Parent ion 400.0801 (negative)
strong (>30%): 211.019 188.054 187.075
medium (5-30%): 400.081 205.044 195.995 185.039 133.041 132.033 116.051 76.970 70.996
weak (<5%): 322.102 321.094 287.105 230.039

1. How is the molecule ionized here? [M-H]-
2. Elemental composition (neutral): C19H19N3O3S2
3. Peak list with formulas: 322.102 C18H16N3OS-; 321.094 C18H15N3OS-; 230.039 C11H8N3OS-; 195.995 C7H4N2O3S-; 185.039 C7H9N2O2S-; 133.041 C7H5N2O-; 132.033 C7H4N2O-; 76.970 CHO2S-
4. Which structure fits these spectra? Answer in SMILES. S(C)(=O)(=O)Nc1cccc(NC(=O)c2sc(Cc3ccccc3)nc2C)c1
5. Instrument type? Bruker timsTOF Pro 2
6. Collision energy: 40 eV
7. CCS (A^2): 191.2
